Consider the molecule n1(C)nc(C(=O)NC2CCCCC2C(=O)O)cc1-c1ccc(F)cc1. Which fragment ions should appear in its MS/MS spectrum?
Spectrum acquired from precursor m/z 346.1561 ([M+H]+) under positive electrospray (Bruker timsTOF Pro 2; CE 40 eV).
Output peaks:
abundant (30-100%): 203.0622 109.0654 81.0704
less abundant (5-30%): 79.0550 134.0410 202.0784
CCS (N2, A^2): 185.2
